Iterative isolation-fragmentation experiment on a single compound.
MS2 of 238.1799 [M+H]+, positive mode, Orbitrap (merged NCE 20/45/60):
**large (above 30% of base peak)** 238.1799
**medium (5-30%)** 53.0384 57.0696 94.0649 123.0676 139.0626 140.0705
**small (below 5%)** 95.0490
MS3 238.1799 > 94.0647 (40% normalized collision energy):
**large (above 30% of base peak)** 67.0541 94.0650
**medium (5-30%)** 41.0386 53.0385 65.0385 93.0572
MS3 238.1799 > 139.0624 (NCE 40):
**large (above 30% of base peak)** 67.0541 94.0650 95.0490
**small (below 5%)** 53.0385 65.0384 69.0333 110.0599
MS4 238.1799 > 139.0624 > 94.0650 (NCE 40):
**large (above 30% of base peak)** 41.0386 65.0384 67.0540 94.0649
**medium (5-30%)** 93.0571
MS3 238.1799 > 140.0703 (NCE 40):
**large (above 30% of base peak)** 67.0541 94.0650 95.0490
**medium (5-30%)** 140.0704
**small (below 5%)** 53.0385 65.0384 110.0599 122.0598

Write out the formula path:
C14H24NO2+ -(C8H16O2)-> C6H8N+
C14H24NO2+ -(C7H15)-> C7H9NO2+ -(CHO2)-> C6H8N+
C14H24NO2+ -(C7H14)-> C7H10NO2+
- Deduce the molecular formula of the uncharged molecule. C14H23NO2
- Annotation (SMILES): Cc1cc(CC(C)CC(C)(C)C)n(O)c(=O)c1
- Which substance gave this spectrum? Piroctone
